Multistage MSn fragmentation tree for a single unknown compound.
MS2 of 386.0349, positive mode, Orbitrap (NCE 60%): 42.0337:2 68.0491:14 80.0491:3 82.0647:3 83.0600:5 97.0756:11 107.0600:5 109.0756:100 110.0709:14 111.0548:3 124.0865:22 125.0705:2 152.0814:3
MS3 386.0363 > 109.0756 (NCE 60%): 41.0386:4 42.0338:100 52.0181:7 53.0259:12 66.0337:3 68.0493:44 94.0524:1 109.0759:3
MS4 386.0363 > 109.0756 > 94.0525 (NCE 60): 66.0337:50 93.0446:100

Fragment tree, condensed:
C14H17IN3O2+ -(C8H8INO2)-> C6H9N2+ -(CH3)-> C5H6N2+
1. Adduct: [M+H]+
2. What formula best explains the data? C14H16IN3O2
3. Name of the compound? N-[(1,3-dimethyl-1H-pyrazol-4-yl)methyl]-2-(4-iodophenoxy)acetamide
4. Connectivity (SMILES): Cc1nn(C)cc1CNC(=O)COc1ccc(I)cc1
